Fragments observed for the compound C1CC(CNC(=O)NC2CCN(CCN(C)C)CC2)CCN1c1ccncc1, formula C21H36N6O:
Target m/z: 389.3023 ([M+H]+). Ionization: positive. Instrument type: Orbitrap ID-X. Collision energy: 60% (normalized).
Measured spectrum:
[218.1290, 0.95] C12H16N3O+
[192.1496, 0.13] C11H18N3+
[175.1232, 0.11] C11H15N2+
[153.1023, 0.64] C8H13N2O+
[127.1230, 0.27] C7H15N2+
[110.0964, 0.14] C7H12N+
[72.0807, 1.00] C4H10N+
[58.0651, 0.15] C3H8N+
